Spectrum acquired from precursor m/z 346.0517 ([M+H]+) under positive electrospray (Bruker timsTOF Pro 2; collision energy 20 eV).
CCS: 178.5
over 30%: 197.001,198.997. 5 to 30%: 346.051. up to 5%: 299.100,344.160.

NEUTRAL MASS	345.0438
FORMULA	C14H16ClNO5S
PRECURSOR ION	C14H17ClNO5S+
GROUPS	amide, sulfone, benzene ring, aryl chloride
SMILES	O=C(NCC1CCS(=O)(=O)C1)c1cc(Cl)c2c(c1)OCCO2
